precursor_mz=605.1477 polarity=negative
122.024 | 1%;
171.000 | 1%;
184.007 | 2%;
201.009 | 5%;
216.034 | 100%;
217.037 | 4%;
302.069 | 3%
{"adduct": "[2M-H]-", "formula": "C12H17NO6S", "smiles": "c1(OC)ccc(S(=O)(=O)NCC(C)C(=O)O)c(OC)c1", "instrument": "Bruker timsTOF Pro 2", "collision_energy": "60 eV", "ccs": "225.7"}
